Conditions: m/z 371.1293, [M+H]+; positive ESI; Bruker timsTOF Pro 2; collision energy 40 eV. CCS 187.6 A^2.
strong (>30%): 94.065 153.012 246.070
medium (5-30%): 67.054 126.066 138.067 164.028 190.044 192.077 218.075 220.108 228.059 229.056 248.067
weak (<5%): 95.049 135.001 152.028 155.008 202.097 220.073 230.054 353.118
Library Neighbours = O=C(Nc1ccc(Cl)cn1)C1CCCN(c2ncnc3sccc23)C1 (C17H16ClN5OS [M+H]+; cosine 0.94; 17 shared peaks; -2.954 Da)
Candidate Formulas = C17H18N6O2S (+2.2 ppm), C14H16F2N6O4 (+5.2 ppm), C11H21Cl2FN8O (+5.6 ppm), C12H18F4N6OS (+5.8 ppm), C8H19ClF4N8O2 (-9.6 ppm); 120 CHNOPSFCl formulas within 10 ppm
Formula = C17H18N6O2S
Fragments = 246.070 C12H12N3OS+, 228.059 C12H10N3S+, 94.065 C6H8N+
Groups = amide, methoxy, piperidine, thiophene, pyrimidine
Smiles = N1(c2ncnc3sccc23)CCCC(C(=O)Nc2cc(OC)ncn2)C1
